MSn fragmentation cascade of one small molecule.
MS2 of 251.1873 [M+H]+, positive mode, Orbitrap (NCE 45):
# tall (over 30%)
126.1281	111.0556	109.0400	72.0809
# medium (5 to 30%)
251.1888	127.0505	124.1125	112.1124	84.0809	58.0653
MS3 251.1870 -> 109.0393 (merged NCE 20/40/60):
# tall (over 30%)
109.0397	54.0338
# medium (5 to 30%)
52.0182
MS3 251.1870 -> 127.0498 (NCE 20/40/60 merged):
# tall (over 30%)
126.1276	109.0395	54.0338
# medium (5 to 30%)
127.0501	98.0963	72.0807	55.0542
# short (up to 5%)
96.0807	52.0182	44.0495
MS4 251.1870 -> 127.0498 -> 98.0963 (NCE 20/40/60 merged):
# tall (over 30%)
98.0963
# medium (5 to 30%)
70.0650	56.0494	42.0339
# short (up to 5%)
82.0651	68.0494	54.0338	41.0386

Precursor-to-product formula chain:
C13H23N4O+ -(C8H18N2)-> C5H5N2O+
Q: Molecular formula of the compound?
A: C13H22N4O
Q: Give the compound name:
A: N-[(1-ethylpiperidin-3-yl)methyl]-1-methyl-1H-pyrazole-3-carboxamide
Q: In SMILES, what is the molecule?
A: CCN1CCCC(CNC(=O)c2ccn(C)n2)C1
